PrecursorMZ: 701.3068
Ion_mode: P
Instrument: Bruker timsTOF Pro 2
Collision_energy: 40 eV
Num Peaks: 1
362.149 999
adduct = [2M+Na]+
formula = C19H21N3O3
rdbe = 11
